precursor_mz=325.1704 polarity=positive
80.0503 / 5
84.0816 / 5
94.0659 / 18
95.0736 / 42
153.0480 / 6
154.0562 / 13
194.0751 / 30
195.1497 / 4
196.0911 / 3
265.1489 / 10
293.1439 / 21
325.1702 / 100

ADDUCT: [M+H]+
CANDIDATE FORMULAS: C15H24N4O2S (+3.5 ppm), C19H26ClFO (-7.7 ppm), C16H25N2O3P (+8.8 ppm); 31 CHNOPSFCl formulas within 10 ppm
FORMULA: C15H24N4O2S
FRAGMENTS: 293.1439 C14H21N4OS+, 194.0751 C9H12N3S+, 154.0562 C7H10N2S+, 95.0736 C6H9N+, 94.0659 C6H8N+
DIAGNOSTIC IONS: 84.0816 = tetrahydropyridinium (piperidine type)
GROUPS: lactam; methoxy; piperidine
SMILES: COCc1nsc(N2CCC(CN3CCCCC3=O)CC2)n1
INSTRUMENT: Bruker timsTOF Pro 2
COLLISION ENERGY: 20/40/60 eV combined
